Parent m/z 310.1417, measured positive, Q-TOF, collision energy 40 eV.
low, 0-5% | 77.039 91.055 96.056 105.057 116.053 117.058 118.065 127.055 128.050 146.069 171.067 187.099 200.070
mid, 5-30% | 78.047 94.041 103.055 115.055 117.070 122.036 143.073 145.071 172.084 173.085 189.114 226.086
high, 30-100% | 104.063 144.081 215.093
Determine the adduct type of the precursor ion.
[M+H]+
Formula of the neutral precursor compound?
C15H15N7O
Give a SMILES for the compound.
CC(NC(=O)c1nccnc1N)c1ccc(-n2ccnn2)cc1
Title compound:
3-amino-N-{1-[4-(1H-1,2,3-triazol-1-yl)phenyl]ethyl}pyrazine-2-carboxamide
